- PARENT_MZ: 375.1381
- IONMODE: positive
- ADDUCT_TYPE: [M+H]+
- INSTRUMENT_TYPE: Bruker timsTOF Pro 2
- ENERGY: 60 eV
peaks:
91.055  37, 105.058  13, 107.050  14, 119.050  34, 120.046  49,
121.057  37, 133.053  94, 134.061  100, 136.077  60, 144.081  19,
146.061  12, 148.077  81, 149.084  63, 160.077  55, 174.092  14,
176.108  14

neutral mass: 374.1300
precursor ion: C19H23N2O4S+
fragments: 149.084 C9H11NO+; 148.077 C9H10NO+; 136.077 C8H10NO+; 134.061 C8H8NO+; 133.053 C8H7NO+
diagnostic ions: 91.055 = benzyl/tropylium
formula: C19H22N2O4S
rdbe: 10
groups: methoxy, aniline nitrogen, sulfonamide, benzene ring, pyrrolidine
smiles: COc1ccccc1N1CCC(NS(=O)(=O)c2ccc3c(c2)CCO3)C1
